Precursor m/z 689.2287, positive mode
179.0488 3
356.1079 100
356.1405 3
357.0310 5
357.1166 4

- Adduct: [2M+Na]+
- Assigned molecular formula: C15H18F3NO4
- Instrument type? Bruker timsTOF Pro 2
- Energy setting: 60 eV
- Collision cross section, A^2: 238.6
